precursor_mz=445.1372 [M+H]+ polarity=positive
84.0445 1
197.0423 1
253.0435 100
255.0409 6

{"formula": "C21H24N4O3S2", "fragments": "253.0435 C14H9N2OS+", "groups": "amide; sulfonamide; benzene ring; piperidine; thiophene; pyrazole", "smiles": "CS(=O)(=O)N1CCC(CNC(=O)c2cn(-c3ccccc3)nc2-c2cccs2)CC1", "instrument": "Bruker timsTOF Pro 2", "collision_energy": "40 eV", "ccs": "204.6"}
